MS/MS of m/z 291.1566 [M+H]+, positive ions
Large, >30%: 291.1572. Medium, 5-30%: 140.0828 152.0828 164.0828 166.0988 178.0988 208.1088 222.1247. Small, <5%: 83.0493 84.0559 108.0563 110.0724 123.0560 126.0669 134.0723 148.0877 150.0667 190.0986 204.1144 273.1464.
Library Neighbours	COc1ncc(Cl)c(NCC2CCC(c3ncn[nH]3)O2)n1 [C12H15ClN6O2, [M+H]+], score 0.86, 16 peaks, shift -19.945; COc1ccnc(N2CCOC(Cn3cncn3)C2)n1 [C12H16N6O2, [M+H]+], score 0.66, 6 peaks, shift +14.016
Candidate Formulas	C13H18N6O2 (+0.7 ppm), C8H21F3N6S (-2.5 ppm), C18H20F2O (+3.8 ppm), C18H23FS (-3.9 ppm), C21H19F (+7.7 ppm); 23 CHNOPSFCl formulas within 10 ppm
Formula	C13H18N6O2
Rdbe	8
Groups	methoxy, pyrimidine
Smiles	COc1nc(C)cc(NCC2CCC(c3ncn[nH]3)O2)n1
Instrument	Bruker timsTOF Pro 2
Collision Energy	20/40/60 eV combined
Ccs	164.9
